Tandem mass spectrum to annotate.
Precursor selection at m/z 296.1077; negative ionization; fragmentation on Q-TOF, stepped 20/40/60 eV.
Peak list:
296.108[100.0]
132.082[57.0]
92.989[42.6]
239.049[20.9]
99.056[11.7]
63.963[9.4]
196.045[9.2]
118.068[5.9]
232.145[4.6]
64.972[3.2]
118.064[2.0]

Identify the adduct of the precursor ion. [M-H]-. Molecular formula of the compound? C13H19N3O3S. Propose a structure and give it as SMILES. c1cc(CS(=O)(=O)NC)ccc1CNC(=O)N1CCC1.
